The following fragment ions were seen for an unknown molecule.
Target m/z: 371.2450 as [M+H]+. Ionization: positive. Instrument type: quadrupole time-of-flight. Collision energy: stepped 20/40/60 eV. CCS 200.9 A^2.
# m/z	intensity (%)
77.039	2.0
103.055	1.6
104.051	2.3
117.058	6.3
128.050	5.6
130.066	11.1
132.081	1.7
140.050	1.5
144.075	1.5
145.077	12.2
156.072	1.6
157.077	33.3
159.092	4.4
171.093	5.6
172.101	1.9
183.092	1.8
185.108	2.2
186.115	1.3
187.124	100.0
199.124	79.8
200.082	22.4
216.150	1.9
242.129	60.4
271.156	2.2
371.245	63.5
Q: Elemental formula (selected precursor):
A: C21H31N4O2+
Q: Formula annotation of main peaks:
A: 242.129 C14H16N3O+; 199.124 C13H15N2+; 187.124 C12H15N2+
Q: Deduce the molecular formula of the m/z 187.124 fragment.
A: C12H15N2+
Q: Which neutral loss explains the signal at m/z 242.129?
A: C7H15NO
Q: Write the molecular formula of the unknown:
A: C21H30N4O2
Q: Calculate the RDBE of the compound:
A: 9
Q: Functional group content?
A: urea; benzene ring; pyrazole
Q: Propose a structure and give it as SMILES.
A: CC(C)c1nn(-c2ccccc2)cc1CNC(=O)NCC1CCOC1(C)C
Q: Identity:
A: 1-[(2,2-dimethyloxolan-3-yl)methyl]-3-{[1-phenyl-3-(propan-2-yl)-1H-pyrazol-4-yl]methyl}urea
